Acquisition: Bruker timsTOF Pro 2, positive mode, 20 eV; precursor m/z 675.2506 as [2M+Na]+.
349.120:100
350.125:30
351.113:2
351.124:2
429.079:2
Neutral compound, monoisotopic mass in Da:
326.1300
Best-fit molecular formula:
C15H22N2O4S
Calc. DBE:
6
